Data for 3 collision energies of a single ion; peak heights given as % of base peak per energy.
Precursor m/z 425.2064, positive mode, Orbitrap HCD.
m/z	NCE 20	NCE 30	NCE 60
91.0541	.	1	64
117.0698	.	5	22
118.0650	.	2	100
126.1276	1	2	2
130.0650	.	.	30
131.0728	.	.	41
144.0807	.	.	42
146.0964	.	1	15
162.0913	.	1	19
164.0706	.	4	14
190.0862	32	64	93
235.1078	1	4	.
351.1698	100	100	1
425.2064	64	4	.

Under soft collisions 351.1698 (C21H23N2O3+) leads; under hard collisions 118.0650 (C8H8N+) leads.
Adduct: [M+H]+
Fragments: 351.1698 C21H23N2O3+, 190.0862 C11H12NO2+, 164.0706 C9H10NO2+, 162.0913 C10H12NO+, 146.0964 C10H12N+, 144.0807 C10H10N+, 131.0728 C9H9N+, 130.0650 C9H8N+
Formula: C24H28N2O5
Smiles: CCOC(=O)C(CCc1ccccc1)NC1CCc2ccccc2N(CC(=O)O)C1=O
Name: benazepril
